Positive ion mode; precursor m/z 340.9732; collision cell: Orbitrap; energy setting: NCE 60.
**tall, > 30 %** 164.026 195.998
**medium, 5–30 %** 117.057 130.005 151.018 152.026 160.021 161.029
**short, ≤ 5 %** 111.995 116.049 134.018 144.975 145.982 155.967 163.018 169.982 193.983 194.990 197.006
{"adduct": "[M+H]+", "formula": "C14H10Cl2N2S2", "smiles": "Clc1ccc(SCC#CCSc2ccc(Cl)cn2)nc1"}
